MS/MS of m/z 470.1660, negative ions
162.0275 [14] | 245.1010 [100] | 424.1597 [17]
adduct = [M+HCOO]-
neutral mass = 425.1675
formula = C19H22F3N5O3
groups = methoxy, urea, benzene ring, piperidine, pyrimidine, trifluoromethyl
smiles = COc1ccc(NC(=O)N2CCC(Nc3cc(C(F)(F)F)ncn3)CC2)cc1OC
instrument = Orbitrap ID-X
collision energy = NCE 15/20/60 merged
